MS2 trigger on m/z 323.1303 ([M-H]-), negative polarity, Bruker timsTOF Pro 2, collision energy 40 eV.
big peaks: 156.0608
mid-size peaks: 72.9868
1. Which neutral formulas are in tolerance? C13H20N6O2S (+2.3 ppm), C11H25N4O3PS (-2.8 ppm), C12H21F5O4 (+4.9 ppm), C7H20ClF3N8O (-7.7 ppm), C10H21F5N4S (-9.7 ppm); 49 CHNOPSFCl formulas within 10 ppm
2. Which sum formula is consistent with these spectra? C13H20N6O2S
3. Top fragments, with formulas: 156.0608 C6H10N3S-
4. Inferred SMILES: Cc1noc(C(C)(C)NC(=O)Nc2nnc(C(C)(C)C)s2)n1
5. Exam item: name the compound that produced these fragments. 1-(5-tert-butyl-1,3,4-thiadiazol-2-yl)-3-[2-(3-methyl-1,2,4-oxadiazol-5-yl)propan-2-yl]urea
